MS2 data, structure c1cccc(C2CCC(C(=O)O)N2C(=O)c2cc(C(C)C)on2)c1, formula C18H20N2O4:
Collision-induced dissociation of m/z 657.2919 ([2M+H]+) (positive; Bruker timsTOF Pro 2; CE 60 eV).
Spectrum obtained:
strong (>30%): 129.0705 [C10H9+] 138.0550 [C7H8NO2+] 155.0815 [C7H11N2O2+]
medium (5-30%): 167.0799 [C8H11N2O2+] 283.1354 283.1434 [C17H19N2O2+]
weak (<5%): 147.0797 [C10H11O+] 147.1012
